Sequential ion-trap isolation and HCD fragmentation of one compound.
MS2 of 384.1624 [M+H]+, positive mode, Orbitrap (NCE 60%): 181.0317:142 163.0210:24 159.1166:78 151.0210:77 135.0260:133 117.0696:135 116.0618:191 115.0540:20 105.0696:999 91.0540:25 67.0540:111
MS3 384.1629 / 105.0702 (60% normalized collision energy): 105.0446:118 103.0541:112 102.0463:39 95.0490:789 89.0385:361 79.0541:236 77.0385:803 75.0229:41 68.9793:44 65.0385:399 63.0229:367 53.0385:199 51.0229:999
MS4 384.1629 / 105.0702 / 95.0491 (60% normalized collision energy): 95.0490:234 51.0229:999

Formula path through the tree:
C22H26NO3S+, minus C14H17NO3S gives C8H9+
FORMULA: C22H25NO3S
SMILES: Cc1cccc(C2(NC(=O)C3CCS(=O)(=O)c4ccccc43)CCCC2)c1
